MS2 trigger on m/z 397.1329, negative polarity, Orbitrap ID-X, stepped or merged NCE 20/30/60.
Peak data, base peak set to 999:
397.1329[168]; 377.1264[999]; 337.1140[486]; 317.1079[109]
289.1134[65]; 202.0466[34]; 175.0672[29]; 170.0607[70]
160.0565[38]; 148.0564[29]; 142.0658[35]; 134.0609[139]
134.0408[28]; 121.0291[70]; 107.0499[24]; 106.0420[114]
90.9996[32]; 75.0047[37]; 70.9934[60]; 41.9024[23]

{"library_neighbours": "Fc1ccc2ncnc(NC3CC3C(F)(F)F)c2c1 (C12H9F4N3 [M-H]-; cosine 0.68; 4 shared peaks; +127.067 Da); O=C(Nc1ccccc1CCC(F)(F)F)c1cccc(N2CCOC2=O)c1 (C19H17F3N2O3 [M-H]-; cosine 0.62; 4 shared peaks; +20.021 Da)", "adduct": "[M-H]-", "neutral_mass": "398.1418", "formula": "C20H19F5N2O", "precursor_ion": "C20H18F5N2O-", "fragments": "377.1264 C20H17F4N2O-; 337.1140 C20H15F2N2O-; 160.0565 C10H7FN-; 142.0658 C10H8N-; 134.0609 C8H8NO-; 106.0420 C7H6O-; 90.9996 C3HF2O-; 75.0047 C3HF2-", "neutral_losses": "FH (hydrogen fluoride) to 377.1264", "groups": "secondary amine, benzene ring, indole, aryl fluoride", "smiles": "Fc1ccc2c(CCNCc3cccc(OCC(F)(F)C(F)F)c3)c[nH]c2c1", "name": "Idalopirdine"}
